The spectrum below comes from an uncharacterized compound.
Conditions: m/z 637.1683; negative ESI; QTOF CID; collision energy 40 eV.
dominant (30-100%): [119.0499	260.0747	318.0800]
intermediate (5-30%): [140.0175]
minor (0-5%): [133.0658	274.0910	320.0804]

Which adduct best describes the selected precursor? [2M-H]-. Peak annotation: 318.0800 C16H16NO4S-; 260.0747 C14H14NO2S-; 140.0175 C6H6NOS-; 133.0658 C9H9O-; 119.0499 C8H7O-. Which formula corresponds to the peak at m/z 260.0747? C14H14NO2S-. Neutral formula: C16H17NO4S. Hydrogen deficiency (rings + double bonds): 9. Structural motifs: carboxylic acid, amide, benzene ring, thiophene. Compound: 2-(4-{1-[2-(thiophen-3-yl)acetamido]ethyl}phenoxy)acetic acid. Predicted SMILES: CC(NC(=O)Cc1ccsc1)c1ccc(OCC(=O)O)cc1.
